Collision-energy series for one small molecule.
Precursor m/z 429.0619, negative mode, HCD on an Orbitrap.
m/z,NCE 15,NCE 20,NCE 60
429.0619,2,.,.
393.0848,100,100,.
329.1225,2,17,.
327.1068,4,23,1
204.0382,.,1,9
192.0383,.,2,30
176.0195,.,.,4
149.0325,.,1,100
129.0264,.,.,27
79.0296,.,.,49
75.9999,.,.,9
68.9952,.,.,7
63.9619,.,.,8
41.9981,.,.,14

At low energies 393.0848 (C14H16F3N4O4S-) dominates the spectrum; 149.0325 (C5H4F3N2-) does so at high energies.
{"adduct": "[M+Cl]-", "fragments": "393.0848 C14H16F3N4O4S-, 329.1225 C14H16F3N4O2-, 327.1068 C14H14F3N4O2-, 149.0325 C5H4F3N2-, 129.0264 C5H3F2N2-, 79.0296 C4H3N2-, 41.9981 CNO-", "formula": "C14H17F3N4O4S", "smiles": "CNC(=O)C1CCS(=O)(=O)C12CN(C(=O)c1n[nH]c(C(F)(F)F)c1C)C2"}
